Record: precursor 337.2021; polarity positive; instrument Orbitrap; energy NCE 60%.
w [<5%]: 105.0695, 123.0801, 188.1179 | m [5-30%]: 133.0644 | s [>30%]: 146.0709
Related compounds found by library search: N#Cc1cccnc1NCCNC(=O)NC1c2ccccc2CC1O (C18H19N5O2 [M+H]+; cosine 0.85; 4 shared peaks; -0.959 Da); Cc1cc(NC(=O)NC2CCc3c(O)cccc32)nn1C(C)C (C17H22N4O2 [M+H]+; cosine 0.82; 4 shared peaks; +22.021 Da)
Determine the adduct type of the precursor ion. [M+H]+
exact_mass_neutral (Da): 336.1950
Composition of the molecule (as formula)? C20H24N4O
What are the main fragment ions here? 146.0709 C8H8N3+, 133.0644 C9H9O+, 105.0695 C8H9+
Groups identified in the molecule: amide, benzene ring, pyridine, imidazole
Report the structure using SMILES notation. Cc1cc(C)cc(C(=O)NCCc2nc3cccnc3n2C(C)C)c1
Assigned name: 3,5-DIMETHYL-N-{2-[3-(PROPAN-2-YL)-3H-IMIDAZO[4,5-B]PYRIDIN-2-YL]ETHYL}BENZAMIDE
